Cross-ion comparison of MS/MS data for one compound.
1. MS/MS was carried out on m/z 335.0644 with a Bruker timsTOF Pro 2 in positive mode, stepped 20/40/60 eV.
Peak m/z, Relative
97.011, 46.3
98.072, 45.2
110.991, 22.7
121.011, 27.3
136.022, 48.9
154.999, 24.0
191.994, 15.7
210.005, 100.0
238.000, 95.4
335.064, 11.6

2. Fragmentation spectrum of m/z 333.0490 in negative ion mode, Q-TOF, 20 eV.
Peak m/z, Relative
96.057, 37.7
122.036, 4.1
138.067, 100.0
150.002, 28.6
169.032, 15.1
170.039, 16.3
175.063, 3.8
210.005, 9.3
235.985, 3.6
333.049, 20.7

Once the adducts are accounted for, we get 334.0571 from 335.0644 as [M+H]+; 334.0563 from 333.0490 as [M-H]-.
Formula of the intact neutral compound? C14H14N4O2S2. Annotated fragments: from the [M+H]+ precursor, 238.000 C10H8NO2S2+; 210.005 C9H8NOS2+; 136.022 C7H6NS+; 110.991 C5H3OS+; 98.072 C4H8N3+. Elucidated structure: Cc1cc(NC(=O)CSCc2cc(-c3cccs3)on2)[nH]n1. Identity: N-(3-methyl-1H-pyrazol-5-yl)-2-({[5-(thiophen-2-yl)-1,2-oxazol-3-yl]methyl}sulfanyl)acetamide.
